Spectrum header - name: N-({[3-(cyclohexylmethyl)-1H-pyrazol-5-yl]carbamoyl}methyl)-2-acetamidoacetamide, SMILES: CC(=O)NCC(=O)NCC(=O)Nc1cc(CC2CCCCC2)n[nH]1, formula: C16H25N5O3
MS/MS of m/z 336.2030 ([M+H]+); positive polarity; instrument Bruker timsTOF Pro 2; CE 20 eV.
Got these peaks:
336.203/28
318.193/26
294.193/4
237.172/37
180.150/100
100.039/4
Ion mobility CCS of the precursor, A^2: 186.1
